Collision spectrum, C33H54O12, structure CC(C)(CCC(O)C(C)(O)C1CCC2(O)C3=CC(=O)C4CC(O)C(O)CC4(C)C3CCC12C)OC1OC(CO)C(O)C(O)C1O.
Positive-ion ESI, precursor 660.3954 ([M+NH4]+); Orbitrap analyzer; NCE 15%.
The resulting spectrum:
mz,intensity
99.0806,32
143.1069,134
301.1797,36
303.1957,382
329.2106,52
347.2215,74
353.2114,29
371.2209,36
409.2736,76
427.2843,999
445.2943,955
463.3046,350
589.3383,29
607.3491,21
625.3564,80
